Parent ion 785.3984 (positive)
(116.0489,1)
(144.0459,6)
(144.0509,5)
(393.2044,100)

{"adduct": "[2M+H]+", "formula": "C21H24N6O2", "fragments": "393.2044 C21H25N6O2+; 144.0459 C9H6NO+", "groups": "amide; benzene ring; indole; piperazine; morpholine; pyrimidine", "smiles": "O=C(c1cccc2[nH]ccc12)N1CCN(c2cc(N3CCOCC3)ncn2)CC1", "name": "4-{4-[6-(morpholin-4-yl)pyrimidin-4-yl]piperazine-1-carbonyl}-1H-indole", "instrument": "Bruker timsTOF Pro 2", "collision_energy": "20/40/60 eV combined", "ccs": "284.9"}
